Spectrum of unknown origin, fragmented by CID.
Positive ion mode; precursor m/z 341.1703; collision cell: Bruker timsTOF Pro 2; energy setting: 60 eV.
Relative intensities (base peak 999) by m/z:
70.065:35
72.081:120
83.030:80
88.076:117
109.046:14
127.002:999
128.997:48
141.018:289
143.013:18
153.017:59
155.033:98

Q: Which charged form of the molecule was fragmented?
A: [M+H]+
Q: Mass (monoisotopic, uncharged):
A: 340.1621
Q: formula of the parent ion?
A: C17H26FN2O2S+
Q: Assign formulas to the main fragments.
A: 155.033 C8H8FS+; 153.017 C8H6FS+; 141.018 C7H6FS+; 127.002 C6H4FS+; 88.076 C4H10NO+; 72.081 C4H10N+; 70.065 C4H8N+
Q: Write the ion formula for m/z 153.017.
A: C8H6FS+
Q: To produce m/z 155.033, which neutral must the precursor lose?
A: C9H18N2O2
Q: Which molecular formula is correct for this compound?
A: C17H25FN2O2S
Q: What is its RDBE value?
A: 6
Q: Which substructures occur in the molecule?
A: amide; tertiary amine; thioether; benzene ring; morpholine; aryl fluoride
Q: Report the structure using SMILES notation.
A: Fc1ccc(SCCC(=O)NCC(C)(C)N2CCOCC2)cc1
Q: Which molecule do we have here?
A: 3-[(4-fluorophenyl)sulfanyl]-N-[2-methyl-2-(morpholin-4-yl)propyl]propanamide
